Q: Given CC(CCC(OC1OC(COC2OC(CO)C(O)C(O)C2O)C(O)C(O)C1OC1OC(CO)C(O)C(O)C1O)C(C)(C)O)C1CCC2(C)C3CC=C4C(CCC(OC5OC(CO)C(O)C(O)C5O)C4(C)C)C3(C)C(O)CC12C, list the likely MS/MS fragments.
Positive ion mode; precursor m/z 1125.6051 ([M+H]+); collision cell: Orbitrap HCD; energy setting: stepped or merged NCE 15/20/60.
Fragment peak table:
picco 603.4245 int. 8 / picco 459.3826 int. 18 / picco 441.3724 int. 38 / picco 423.3618 int. 49 / picco 405.3511 int. 10 / picco 325.1128 int. 100 / picco 289.0920 int. 8 / picco 163.0599 int. 41 / picco 145.0493 int. 54 / picco 127.0387 int. 13 / picco 119.0851 int. 9 / picco 97.0281 int. 12 / picco 95.0852 int. 8 / picco 85.0281 int. 45 / picco 81.0695 int. 6 / picco 69.0332 int. 10
